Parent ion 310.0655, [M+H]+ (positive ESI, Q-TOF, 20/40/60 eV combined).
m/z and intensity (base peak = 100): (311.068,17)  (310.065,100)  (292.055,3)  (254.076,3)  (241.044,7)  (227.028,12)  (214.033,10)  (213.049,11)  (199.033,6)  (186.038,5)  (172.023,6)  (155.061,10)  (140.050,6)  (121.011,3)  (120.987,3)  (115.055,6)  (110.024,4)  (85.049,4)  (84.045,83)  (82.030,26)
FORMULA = C16H11N3O2S
SMILES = c1(C#N)cc(-c2ccccc2)sc1NC(=O)c1cc(C)no1
